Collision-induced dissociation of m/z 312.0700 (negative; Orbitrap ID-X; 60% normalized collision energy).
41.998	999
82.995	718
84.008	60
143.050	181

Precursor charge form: [M-H]-. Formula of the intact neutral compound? C17H15NO3S. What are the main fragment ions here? 84.008 C3H2NO2-, 82.995 C4H3S-, 41.998 CNO-. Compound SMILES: O=C(NCC(O)c1ccc(-c2ccco2)cc1)c1cccs1.
